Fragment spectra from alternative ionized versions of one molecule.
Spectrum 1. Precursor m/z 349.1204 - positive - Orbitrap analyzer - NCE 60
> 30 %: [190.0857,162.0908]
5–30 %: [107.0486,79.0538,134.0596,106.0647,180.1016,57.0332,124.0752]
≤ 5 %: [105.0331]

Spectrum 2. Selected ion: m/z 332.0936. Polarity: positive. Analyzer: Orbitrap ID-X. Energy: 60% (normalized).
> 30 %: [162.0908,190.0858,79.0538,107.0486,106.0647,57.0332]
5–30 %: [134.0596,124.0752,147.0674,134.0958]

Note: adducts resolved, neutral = 331.0866 from 349.1204 as [M+NH4]+, 331.0863 from 332.0936 as [M+H]+.
- Provide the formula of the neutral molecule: C17H17NO4S
- Fragmentation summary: from the [M+NH4]+ precursor, 190.0857 C11H12NO2+, 162.0908 C10H12NO+, 134.0596 C8H8NO+, 107.0486 C7H7O+, 106.0647 C7H8N+
- Please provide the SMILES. CCC(=O)Nc1cc(C(=O)OCC(=O)c2cccs2)ccc1C
